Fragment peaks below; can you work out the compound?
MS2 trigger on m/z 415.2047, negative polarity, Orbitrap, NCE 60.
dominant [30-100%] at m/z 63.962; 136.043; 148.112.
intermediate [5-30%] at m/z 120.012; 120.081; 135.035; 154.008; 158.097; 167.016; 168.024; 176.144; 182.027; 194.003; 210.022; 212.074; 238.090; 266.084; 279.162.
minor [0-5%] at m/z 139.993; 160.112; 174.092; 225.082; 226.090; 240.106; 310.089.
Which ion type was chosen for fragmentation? [M-H]-
Neutral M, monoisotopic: 416.2134
Formula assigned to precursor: C23H31N2O3S-
Which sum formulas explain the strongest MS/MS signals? 148.112 C10H14N-, 136.043 C4H10NO2S-, 63.962 O2S-
Formula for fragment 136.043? C4H10NO2S-
Loss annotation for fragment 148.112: C13H17NO3S
So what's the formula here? C23H32N2O3S
Count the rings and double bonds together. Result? 9
Substructure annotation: amide, sulfonamide, benzene ring
Structure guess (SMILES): CCc1cccc(CC)c1NC(=O)CCc1ccc(S(=O)(=O)NC(C)(C)C)cc1
What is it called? 3-{4-[(tert-butylamino)sulfonyl]phenyl}-N-(2,6-diethylphenyl)propanamide
